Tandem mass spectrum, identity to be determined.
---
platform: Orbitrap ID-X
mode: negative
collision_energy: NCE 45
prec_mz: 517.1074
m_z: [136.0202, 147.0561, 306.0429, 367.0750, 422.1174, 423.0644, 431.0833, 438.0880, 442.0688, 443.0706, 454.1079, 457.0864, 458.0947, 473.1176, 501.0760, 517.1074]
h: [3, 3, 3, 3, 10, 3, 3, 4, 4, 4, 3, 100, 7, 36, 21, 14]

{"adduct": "[M-H]-", "precursor_ion": "C27H19ClFN4O4-", "fragments": "501.0760 C26H15ClFN4O4-, 473.1176 C26H19ClFN4O2-, 457.0864 C25H15ClFN4O2-", "neutral_losses": "CO2 (carbon dioxide) to 473.1176", "formula": "C27H20ClFN4O4", "name": "Alisertib", "smiles": "COc1cc(Nc2ncc3c(n2)-c2ccc(Cl)cc2C(c2c(F)cccc2OC)=NC3)ccc1C(=O)O"}
